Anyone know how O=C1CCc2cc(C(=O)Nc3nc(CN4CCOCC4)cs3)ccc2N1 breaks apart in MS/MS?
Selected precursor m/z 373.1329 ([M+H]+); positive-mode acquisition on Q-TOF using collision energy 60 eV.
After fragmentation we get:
mz,intensity
78.0339,2
91.0544,11
104.0501,4
106.0295,4
117.0580,5
118.0659,25
146.0609,23
174.0558,100
175.0872,2
CCS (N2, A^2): 198.8
